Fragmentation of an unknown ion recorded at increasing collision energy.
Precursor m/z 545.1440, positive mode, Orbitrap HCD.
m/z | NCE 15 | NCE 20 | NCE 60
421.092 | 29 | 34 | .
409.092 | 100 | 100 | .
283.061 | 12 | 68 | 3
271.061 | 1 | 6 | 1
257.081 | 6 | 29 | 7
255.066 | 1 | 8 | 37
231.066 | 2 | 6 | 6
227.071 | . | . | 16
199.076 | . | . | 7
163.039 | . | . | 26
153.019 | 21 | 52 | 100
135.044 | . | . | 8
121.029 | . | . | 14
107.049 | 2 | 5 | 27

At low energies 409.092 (C22H17O8+) dominates the spectrum; 153.019 (C7H5O4+) does so at high energies.
Adduct	[M+H]+
Fragments	421.092 C23H17O8+; 409.092 C22H17O8+; 283.061 C16H11O5+; 257.081 C15H13O4+; 255.066 C15H11O4+; 227.071 C14H11O3+; 163.039 C9H7O3+; 153.019 C7H5O4+
Formula	C30H24O10
Smiles	O=C1c2c(O)cc(O)cc2OC(c2ccc(O)cc2)C1c1c(O)cc(O)c2c1OC(c1ccc(O)cc1)C(O)C2
